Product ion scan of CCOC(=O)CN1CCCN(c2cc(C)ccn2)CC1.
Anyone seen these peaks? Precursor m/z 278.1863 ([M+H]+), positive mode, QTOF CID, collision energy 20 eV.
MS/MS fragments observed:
M/Z|norm. int.
121.0770|0.04
137.1078|0.06
142.0868|0.03
144.1029|0.31
149.1080|0.76
278.1868|1.00
